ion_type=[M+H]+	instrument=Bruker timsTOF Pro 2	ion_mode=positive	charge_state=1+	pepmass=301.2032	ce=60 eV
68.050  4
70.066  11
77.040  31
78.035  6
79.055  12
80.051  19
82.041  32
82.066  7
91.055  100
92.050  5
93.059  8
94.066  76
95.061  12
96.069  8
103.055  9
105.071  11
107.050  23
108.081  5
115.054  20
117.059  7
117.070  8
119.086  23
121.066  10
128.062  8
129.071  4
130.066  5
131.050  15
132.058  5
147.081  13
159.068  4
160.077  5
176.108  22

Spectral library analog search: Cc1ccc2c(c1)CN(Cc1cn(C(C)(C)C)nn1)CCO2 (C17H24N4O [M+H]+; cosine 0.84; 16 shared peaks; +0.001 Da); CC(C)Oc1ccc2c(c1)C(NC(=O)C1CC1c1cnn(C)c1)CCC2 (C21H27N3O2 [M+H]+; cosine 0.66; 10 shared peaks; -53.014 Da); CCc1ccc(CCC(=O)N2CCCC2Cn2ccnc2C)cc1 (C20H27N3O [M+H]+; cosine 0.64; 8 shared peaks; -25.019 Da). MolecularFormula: C17H24N4O. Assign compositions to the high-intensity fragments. 176.108 C11H14NO+; 119.086 C9H11+; 115.054 C9H7+; 107.050 C7H7O+; 94.066 C6H8N+; 91.055 C7H7+; 82.041 C3H4N3+; 77.040 C6H5+. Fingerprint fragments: 91.055 = benzyl/tropylium, 77.040 = phenyl. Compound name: 4-[(1-tert-butyl-1H-1,2,3-triazol-4-yl)methyl]-3-methyl-2,3,4,5-tetrahydro-1,4-benzoxazepine. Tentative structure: CC1COc2ccccc2CN1Cc1cn(C(C)(C)C)nn1.
